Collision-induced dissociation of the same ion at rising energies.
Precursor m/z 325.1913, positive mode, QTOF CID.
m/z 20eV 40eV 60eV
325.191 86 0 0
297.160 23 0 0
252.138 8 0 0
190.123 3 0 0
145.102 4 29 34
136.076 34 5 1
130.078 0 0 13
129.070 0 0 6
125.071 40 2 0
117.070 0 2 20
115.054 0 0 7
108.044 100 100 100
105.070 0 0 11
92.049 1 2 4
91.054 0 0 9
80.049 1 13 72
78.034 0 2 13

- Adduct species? [M+H]+
- From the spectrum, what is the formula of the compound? C20H24N2O2
- What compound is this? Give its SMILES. CCOc1ncccc1CNC(=O)Cc1ccc2c(c1)CCCC2
